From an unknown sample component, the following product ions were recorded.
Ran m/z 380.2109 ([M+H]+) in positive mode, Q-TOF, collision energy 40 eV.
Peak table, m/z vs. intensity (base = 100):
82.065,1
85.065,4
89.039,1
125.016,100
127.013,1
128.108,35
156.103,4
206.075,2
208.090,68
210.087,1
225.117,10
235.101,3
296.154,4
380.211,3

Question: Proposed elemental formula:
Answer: C20H30ClN3O2
Question: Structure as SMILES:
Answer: c1cc(Cl)ccc1CN1CCC(NC(=O)C(C)NC(=O)C(C)(C)C)CC1
